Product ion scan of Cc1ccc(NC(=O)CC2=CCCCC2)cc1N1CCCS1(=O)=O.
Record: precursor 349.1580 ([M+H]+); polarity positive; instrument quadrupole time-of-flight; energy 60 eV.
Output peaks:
msms <- data.frame(productMz = c(77.0386, 79.0543, 81.0699, 91.0544, 106.0656, 107.0728, 117.0578, 118.0654, 130.0655, 131.0700, 132.0449, 132.0740, 133.0518, 133.0767, 135.0923, 144.0811, 145.0796, 146.0839, 161.0718, 171.0563),
  abundance = c(34, 36, 31, 46, 65, 39, 42, 36, 29, 28, 27, 27, 22, 36, 63, 35, 43, 33, 100, 23),
  assignment = c("C6H5+", "C6H7+", "C6H9+", "C7H7+", "C7H8N+", "C7H9N+", "C8H7N+", "C8H8N+", "C9H8N+", NA, "C8H6NO+", NA, "C8H7NO+", "C8H9N2+", "C8H11N2+", "C10H10N+", NA, "C9H10N2+", "C9H9N2O+", NA))
